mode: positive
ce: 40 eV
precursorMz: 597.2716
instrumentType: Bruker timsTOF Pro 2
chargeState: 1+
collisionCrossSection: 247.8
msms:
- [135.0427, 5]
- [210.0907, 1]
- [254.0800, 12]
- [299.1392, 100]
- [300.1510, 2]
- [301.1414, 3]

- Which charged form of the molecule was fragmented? [2M+H]+
- What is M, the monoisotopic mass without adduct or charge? 298.1317
- Empirical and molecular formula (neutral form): C17H18N2O3
- Ion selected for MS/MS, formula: C34H37N4O6+
- Structural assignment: COc1ccc(C(=O)Nc2ccc(C(=O)N(C)C)cc2)cc1
- Annotated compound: N-[4-(dimethylcarbamoyl)phenyl]-4-methoxybenzamide
